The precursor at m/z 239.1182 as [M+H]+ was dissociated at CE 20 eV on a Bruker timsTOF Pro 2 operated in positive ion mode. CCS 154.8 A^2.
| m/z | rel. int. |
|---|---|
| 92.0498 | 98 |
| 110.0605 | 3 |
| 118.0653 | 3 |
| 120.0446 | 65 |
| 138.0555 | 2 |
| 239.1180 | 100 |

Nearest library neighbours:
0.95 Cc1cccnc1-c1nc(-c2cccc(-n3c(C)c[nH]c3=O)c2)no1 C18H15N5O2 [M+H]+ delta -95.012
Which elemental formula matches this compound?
C15H14N2O
Precursor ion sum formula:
C15H15N2O+
Give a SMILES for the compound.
Cc1cccc(C(=O)N2CCc3ccccc32)n1
